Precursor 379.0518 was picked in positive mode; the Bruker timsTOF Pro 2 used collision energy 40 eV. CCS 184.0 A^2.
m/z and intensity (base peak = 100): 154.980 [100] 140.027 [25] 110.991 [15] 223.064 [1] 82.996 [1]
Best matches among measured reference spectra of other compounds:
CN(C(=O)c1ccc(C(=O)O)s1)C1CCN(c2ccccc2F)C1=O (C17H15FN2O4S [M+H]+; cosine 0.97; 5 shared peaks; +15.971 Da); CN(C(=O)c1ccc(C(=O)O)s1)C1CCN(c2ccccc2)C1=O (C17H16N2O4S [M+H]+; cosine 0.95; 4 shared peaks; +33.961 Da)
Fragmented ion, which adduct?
[M+H]+
What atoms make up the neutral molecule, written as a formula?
C17H15ClN2O4S
Which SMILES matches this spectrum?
CN(C(=O)c1ccc(C(=O)O)s1)C1CCN(c2ccccc2Cl)C1=O
